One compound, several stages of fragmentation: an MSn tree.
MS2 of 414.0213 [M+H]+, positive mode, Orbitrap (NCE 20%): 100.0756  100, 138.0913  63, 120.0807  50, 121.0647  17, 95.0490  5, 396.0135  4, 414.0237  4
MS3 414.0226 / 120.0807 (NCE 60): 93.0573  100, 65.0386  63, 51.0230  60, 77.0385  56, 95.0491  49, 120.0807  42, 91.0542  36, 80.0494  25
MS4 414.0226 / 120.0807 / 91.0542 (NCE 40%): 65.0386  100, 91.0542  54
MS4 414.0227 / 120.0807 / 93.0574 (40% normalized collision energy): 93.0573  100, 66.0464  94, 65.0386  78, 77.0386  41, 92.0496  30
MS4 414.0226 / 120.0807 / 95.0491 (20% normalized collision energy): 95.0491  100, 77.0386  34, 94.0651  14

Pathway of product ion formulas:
C16H18BrClN3O3+, minus C8H8BrClN2O3 gives C8H10N+, minus CH3N gives C7H7+
C16H18BrClN3O3+, minus C8H8BrClN2O3 gives C8H10N+, minus C2H3 gives C6H7N+
Question: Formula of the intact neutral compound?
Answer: C16H17BrClN3O3
Question: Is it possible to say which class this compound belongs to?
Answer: Benzodiazines
Question: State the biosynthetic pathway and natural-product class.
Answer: Alkaloids; Anthranilic acid alkaloids
Question: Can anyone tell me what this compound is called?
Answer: Halofuginone
Question: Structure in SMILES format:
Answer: O=C(CC1NCCCC1O)Cn1cnc2cc(Br)c(Cl)cc2c1=O
Question: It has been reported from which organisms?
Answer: Hydrangea febrifuga
